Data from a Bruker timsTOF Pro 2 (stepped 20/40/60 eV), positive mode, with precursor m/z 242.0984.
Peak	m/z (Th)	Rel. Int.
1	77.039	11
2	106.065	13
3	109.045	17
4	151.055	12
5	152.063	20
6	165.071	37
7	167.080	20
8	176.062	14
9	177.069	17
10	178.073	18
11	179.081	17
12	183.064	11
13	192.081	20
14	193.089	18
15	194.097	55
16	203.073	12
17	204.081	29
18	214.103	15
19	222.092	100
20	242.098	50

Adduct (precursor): [M+H-CH3OH]+. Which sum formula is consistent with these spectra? C16H16FNO2. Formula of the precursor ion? C15H13FNO+. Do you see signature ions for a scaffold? 109.045 = fluorobenzyl, 77.039 = phenyl. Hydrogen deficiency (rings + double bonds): 9. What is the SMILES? COCc1cccc(NC(=O)Cc2ccccc2F)c1.
